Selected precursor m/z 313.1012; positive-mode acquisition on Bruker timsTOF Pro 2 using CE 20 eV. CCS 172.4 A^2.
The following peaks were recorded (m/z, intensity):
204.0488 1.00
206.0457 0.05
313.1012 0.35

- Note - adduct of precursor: [M+H]+
- Give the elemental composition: C17H16N2O2S
- Enter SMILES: COc1cccc(-c2nc(COc3ccc(C)cn3)cs2)c1
